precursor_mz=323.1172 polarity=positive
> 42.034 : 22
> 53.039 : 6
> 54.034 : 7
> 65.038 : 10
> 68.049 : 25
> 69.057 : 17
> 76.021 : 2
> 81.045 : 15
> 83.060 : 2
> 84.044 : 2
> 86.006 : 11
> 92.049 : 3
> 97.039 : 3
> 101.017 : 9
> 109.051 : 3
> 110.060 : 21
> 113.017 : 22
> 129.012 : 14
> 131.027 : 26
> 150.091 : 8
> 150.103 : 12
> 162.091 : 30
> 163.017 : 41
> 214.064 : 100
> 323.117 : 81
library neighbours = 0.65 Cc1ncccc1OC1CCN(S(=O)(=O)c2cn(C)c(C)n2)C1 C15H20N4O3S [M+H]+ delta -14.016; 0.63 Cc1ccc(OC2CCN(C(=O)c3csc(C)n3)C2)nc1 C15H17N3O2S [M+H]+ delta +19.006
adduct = [M+H]+
neutral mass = 322.1100
candidate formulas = C14H18N4O3S (-0.1 ppm), C12H20FN2O5P (+1.7 ppm), C11H16F2N4O5 (+3.3 ppm); 28 CHNOPSFCl formulas within 5 ppm
formula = C14H18N4O3S
rdbe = 8
smiles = Cc1ccc(OC2CCN(S(=O)(=O)c3cn(C)cn3)C2)nc1
instrument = Orbitrap ID-X, MSn scans merged into one pseudo-MS2
collision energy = merged NCE 20/30/40/60
